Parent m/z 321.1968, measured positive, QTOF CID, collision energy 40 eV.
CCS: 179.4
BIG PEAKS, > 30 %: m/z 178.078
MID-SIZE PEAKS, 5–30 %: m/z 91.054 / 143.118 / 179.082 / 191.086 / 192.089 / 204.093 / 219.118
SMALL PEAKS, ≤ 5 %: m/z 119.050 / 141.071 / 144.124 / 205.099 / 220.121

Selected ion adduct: [M+H]+. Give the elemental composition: C21H24N2O. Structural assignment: c1ccc2c(c1)C1CC(CNC(=O)NCCC)C2c2ccccc21.
